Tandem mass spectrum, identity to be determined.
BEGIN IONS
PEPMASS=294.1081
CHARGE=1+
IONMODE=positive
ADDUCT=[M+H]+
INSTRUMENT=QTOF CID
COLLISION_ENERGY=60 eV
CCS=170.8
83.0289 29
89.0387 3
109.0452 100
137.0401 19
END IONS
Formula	C14H16FN3OS
Smiles	Cc1cc(C(=O)Nc2nc(C(C)(C)C)ns2)ccc1F
Name	N-(3-tert-butyl-1,2,4-thiadiazol-5-yl)-4-fluoro-3-methylbenzamide
